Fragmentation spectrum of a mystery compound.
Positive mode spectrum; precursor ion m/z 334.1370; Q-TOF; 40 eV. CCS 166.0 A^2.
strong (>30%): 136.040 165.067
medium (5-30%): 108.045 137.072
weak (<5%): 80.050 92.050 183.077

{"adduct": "[M+H]+", "neutral_mass": "333.1289", "precursor_ion": "C17H18F2N3O2+", "fragments": "165.067 C8H9N2O2+, 136.040 C7H6NO2+", "formula": "C17H17F2N3O2", "rdbe": "10", "groups": "amide, benzene ring, aryl fluoride", "smiles": "Cc1nn(C)c(=O)c(C(=O)N2CCCc3c(F)ccc(F)c32)c1C"}
